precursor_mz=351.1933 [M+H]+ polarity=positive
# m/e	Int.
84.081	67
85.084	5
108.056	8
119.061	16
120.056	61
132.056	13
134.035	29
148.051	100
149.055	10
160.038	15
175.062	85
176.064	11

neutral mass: 350.1855
formula: C19H22N6O
smiles: n1[nH]cc(C(=O)N2CCCC(Nc3ccccc3)C2)c1-c1cnn(C)c1
instrument: Bruker timsTOF Pro 2
collision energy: 60 eV
ccs: 183.2
